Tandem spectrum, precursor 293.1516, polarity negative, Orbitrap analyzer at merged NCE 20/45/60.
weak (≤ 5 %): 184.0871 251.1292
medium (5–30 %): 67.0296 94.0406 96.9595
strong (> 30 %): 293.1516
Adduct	[M-H]-
Candidate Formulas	C12H23FN2O5 (-0.8 ppm), C16H18N6 (-1.4 ppm), C15H28ClFS (+1.5 ppm), C18H21F3 (-2.2 ppm); 11 CHNOPSFCl formulas within 5 ppm
Formula	C16H18N6
Precursor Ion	C16H17N6-
Smiles	CC(C)c1ccc2ncnc(NCc3nccc(N)n3)c2c1
